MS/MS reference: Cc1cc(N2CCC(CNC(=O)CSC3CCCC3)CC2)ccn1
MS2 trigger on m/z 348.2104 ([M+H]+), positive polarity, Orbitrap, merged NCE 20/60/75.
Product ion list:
strong (>30%): 348.2102 [C19H30N3OS+]
medium (5-30%): 280.1481 [C14H22N3OS+] 206.1653 [C12H20N3+] 204.1497 [C12H18N3+] 189.1387 [C12H17N2+] 175.1230 [C11H15N2+] 135.0916 [C8H11N2+] 121.0760 [C7H9N2+]
weak (<5%): 246.1603 [C14H20N3O+] 232.1447 [C13H18N3O+] 134.0838 [C8H10N2+] 122.0838 [C7H10N2+] 109.0759 [C6H9N2+] 93.0573 [C6H7N+]
